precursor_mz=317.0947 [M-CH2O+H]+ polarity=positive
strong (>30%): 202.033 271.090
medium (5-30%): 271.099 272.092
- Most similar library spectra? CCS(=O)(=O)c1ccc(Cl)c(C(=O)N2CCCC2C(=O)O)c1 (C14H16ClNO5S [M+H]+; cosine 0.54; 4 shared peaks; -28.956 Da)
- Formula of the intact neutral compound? C17H18N2O4S
- Number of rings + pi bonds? 10
- Inferred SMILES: c1cc(OC(C)C)ccc1-c1nc(C(=O)NC2(C(=O)O)CC2)cs1
- Best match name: 1-{2-[4-(propan-2-yloxy)phenyl]-1,3-thiazole-4-amido}cyclopropane-1-carboxylic acid
- Which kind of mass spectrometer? Bruker timsTOF Pro 2
- Energy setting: 20 eV
- CCS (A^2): 174.8
